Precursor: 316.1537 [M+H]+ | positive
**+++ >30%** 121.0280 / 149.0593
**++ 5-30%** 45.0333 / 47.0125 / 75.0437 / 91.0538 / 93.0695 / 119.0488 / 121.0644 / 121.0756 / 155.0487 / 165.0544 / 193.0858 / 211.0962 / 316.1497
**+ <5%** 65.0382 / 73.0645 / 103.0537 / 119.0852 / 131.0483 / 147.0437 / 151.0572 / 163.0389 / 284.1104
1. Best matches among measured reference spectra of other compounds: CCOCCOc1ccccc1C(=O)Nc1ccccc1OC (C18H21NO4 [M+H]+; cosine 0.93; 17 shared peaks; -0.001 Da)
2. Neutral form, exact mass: 315.1471
3. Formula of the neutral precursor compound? C18H21NO4
4. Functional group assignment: amide; methoxy; benzene ring; furan
5. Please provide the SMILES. COc1ccc(C2(CNC(=O)c3ccco3)CCOCC2)cc1
6. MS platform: Orbitrap ID-X
7. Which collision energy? NCE 20/30/60 merged
